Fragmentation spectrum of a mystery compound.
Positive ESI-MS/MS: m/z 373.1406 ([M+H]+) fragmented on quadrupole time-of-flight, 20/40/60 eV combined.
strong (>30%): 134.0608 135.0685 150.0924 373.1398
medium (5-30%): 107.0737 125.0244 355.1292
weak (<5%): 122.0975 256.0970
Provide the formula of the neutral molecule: C19H20N2O6. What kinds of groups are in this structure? carboxylic acid, amide, lactam, methoxy, benzene ring, furan. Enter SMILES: COc1ccc(C)cc1N1CC(C(=O)NCc2ccc(C(=O)O)o2)CC1=O. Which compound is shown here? 5-({[1-(2-methoxy-5-methylphenyl)-5-oxopyrrolidin-3-yl]formamido}methyl)furan-2-carboxylic acid.
